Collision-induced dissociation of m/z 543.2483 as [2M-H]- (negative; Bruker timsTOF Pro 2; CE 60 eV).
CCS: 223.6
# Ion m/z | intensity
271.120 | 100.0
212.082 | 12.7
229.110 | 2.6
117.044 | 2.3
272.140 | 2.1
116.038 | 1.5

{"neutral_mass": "272.1273", "formula": "C14H16N4O2", "fragments": "271.120 C14H15N4O2-; 212.082 C12H10N3O-", "smiles": "c1cc2nc[nH]c2cc1C(=O)N1CCC(NC(C)=O)C1"}
